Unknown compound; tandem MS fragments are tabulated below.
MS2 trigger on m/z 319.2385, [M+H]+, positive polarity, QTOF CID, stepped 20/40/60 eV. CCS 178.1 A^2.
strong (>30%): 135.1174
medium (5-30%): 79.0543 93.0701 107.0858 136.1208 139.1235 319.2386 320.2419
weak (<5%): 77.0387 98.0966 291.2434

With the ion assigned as [M+H]+, the free molecule has mass 319.2385 - 1.0073 = 318.2312.
Elemental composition C19H30N2O2 (+1.6 ppm, RDBE 6), picked from 11 formulas within 10 ppm.
Proposed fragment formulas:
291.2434 C18H31N2O+, loss of carbon monoxide (CO)
139.1235 C8H15N2+, loss of C11H16O2
135.1174 C10H15+, loss of C9H16N2O2
107.0858 C8H11+, loss of C11H20N2O2
93.0701 C7H9+, loss of C12H22N2O2
79.0543 C6H7+, loss of C13H24N2O2
Proposed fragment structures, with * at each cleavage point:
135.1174 *C12CC3CC(CC(C3)C1)C2
The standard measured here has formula C19H30N2O2 and structure CC(=O)NCC1CCN(C(=O)C23CC4CC(CC(C4)C2)C3)CC1.
